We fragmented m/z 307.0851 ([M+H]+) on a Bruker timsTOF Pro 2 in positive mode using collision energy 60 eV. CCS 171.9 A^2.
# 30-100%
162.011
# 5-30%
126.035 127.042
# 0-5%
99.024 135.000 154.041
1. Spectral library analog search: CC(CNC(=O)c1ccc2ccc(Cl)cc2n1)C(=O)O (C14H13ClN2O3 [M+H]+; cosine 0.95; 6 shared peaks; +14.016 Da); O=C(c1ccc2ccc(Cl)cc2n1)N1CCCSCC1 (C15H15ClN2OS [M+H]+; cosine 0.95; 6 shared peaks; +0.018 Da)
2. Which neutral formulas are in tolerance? C14H7FN8 (+0.2 ppm), C15H15ClN2O3 (+2.3 ppm), C11H16F5O2P (-9.7 ppm); 67 CHNOPSFCl formulas within 10 ppm
3. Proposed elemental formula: C15H15ClN2O3
4. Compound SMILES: COC(=O)CC(C)NC(=O)c1ccc2ccc(Cl)cc2n1
